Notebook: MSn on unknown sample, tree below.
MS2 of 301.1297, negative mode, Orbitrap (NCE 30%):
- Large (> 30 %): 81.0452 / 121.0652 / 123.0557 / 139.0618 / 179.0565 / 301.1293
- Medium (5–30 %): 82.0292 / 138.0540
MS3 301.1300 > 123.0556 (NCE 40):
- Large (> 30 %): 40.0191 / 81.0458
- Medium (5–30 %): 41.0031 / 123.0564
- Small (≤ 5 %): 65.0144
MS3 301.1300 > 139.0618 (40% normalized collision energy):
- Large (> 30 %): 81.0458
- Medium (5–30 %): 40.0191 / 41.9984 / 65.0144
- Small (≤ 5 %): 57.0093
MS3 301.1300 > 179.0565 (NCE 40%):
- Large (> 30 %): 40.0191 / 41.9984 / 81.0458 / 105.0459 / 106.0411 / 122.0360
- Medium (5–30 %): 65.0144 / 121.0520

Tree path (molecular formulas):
C15H17N4O3- -(C10H10O2)-> C5H7N4O-
C15H17N4O3- -(C8H10O)-> C7H7N4O2-
1. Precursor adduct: [M-H]-
2. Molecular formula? C15H18N4O3
3. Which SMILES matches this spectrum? CCc1ccc(OCC(=O)NNC(=O)c2cc(C)[nH]n2)cc1
